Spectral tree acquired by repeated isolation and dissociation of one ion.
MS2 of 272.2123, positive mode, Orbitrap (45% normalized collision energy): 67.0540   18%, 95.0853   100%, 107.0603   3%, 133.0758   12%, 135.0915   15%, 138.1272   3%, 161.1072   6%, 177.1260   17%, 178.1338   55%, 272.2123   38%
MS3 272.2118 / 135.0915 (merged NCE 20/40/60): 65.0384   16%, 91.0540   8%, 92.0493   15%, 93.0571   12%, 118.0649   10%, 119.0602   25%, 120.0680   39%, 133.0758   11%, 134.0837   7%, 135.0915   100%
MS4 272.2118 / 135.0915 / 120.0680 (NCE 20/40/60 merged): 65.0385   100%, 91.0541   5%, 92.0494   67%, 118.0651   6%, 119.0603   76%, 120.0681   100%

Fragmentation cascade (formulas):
C17H26N3+, minus C9H15N gives C8H11N2+, minus CH3 gives C7H8N2+
{"adduct": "[M+H]+", "formula": "C17H25N3", "smiles": "Nc1ccc(N2CCN(C3CC4CCC3C4)CC2)cc1"}
